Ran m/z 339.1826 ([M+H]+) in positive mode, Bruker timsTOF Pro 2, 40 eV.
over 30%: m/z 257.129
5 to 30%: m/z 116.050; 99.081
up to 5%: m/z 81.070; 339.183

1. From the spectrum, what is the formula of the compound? C19H22N4O2
2. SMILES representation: Cc1nccn1Cc1cccc(-c2noc(C3CC(C)CCO3)n2)c1
